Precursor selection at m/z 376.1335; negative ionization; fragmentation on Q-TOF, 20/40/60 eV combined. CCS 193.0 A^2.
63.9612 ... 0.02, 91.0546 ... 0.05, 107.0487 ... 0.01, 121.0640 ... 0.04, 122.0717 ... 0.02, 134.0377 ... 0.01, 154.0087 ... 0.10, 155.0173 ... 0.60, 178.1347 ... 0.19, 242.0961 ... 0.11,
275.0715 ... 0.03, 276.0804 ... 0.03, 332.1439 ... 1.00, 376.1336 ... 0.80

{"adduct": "[M-H]-", "candidate_formulas": "C18H23N3O4S (-0.4 ppm), C23H20FNO3 (-5.2 ppm), C20H21F2NO4 (-8.2 ppm), C13H29ClNO7P (+10.0 ppm); 96 CHNOPSFCl formulas within 10 ppm", "formula": "C18H23N3O4S", "neutral_losses": "CO2 (carbon dioxide) to 332.1439", "rdbe": "9", "smiles": "Cc1ccc(S(=O)(=O)Nc2cnn(CC(C)C)c2C2CC2)cc1C(=O)O"}
